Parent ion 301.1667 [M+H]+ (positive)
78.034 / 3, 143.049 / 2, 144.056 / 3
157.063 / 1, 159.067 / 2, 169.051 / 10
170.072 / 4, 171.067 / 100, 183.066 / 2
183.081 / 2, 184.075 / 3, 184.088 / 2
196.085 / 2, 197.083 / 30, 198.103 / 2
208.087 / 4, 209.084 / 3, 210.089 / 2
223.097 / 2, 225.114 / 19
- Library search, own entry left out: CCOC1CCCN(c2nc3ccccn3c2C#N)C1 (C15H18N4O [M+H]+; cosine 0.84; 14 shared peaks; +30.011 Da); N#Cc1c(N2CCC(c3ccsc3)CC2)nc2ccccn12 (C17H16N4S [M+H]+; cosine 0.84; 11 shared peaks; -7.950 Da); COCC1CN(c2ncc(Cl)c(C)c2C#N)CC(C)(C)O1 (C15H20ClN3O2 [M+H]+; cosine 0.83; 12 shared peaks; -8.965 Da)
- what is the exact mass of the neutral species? 300.1586
- Give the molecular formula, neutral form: C16H20N4O2
- Give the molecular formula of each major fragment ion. 225.114 C13H13N4+, 208.087 C13H10N3+, 197.083 C11H9N4+, 171.067 C9H7N4+, 170.072 C10H8N3+, 169.051 C9H5N4+, 144.056 C8H6N3+, 78.034 C5H4N+
- Propose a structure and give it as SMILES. N#Cc1c(N2CCC(OCCCO)CC2)nc2ccccn12
- State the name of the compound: 2-[4-(3-hydroxypropoxy)piperidin-1-yl]imidazo[1,2-a]pyridine-3-carbonitrile
- Which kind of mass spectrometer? Bruker timsTOF Pro 2
- Collision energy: 40 eV
- CCS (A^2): 167.1
